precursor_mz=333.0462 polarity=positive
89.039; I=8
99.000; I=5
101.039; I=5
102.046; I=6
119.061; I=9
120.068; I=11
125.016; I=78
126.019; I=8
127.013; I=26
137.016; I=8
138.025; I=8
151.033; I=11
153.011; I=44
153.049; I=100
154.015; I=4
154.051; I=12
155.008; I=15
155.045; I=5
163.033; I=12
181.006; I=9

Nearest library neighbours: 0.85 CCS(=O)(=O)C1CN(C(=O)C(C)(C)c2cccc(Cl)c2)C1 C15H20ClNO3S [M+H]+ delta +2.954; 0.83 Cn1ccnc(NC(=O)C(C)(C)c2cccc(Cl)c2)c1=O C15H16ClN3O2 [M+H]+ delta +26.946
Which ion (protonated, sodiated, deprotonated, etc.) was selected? [M+H]+
Formula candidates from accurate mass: C16H13ClN2O2S (+0.9 ppm), C15H10FN2O4P (+8.1 ppm), C11H5FN8O4 (-8.6 ppm), C12H14ClF4O2P (+10.0 ppm); 107 CHNOPSFCl formulas within 10 ppm
What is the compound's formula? C16H13ClN2O2S
Elemental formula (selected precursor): C16H14ClN2O2S+
Fragment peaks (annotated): 153.049 C7H9N2S+, 153.011 C8H6ClO+, 125.016 C7H6Cl+
Structural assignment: Cc1sc(NC(=O)C2Cc3cc(Cl)ccc3O2)c(C#N)c1C
Putative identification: 5-chloro-N-(3-cyano-4,5-dimethylthiophen-2-yl)-2,3-dihydro-1-benzofuran-2-carboxamide
Instrument: Bruker timsTOF Pro 2
Collision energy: stepped 20/40/60 eV
CCS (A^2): 177.4
